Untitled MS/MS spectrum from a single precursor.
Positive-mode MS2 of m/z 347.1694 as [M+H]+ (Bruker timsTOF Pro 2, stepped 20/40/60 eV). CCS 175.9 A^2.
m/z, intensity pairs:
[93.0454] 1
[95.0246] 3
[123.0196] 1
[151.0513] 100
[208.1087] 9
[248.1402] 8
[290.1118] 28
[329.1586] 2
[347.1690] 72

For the [M+H]+ case the neutral comes to 347.1694 - 1.0073 = 346.1621 Da.
Taking C15H21F3N4O2 from the 59 candidates at 10 ppm (+1.3 ppm error, RDBE 6).
Reading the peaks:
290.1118 C12H15F3N3O2+, loss of C3H7N
248.1402 C13H18N3O2+, loss of C2H4F3N
208.1087 C10H14N3O2+, loss of C5H8F3N
151.0513 C7H7N2O2+, loss of C8H15F3N2
Conclusion: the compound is CC1CN(C(=O)c2cc3n(n2)CCCO3)CC(C)N1CC(F)(F)F, formula C15H21F3N4O2.
